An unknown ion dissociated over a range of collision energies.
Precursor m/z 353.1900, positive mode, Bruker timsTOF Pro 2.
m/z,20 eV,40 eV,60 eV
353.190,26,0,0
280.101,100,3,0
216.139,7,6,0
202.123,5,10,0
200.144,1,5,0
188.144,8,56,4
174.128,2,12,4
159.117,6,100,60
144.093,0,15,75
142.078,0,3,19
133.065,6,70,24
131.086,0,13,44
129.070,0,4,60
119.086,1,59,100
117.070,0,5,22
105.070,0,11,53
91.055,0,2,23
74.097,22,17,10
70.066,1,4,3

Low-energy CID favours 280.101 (C14H18NO3S+), whereas high-energy CID favours 119.086 (C9H11+).
Q: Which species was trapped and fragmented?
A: [M+H]+
Q: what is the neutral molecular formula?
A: C18H28N2O3S
Q: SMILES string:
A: c1cc(C)cc(C)c1C1CCN(C(=O)CS(=O)(=O)N(CC)CC)C1
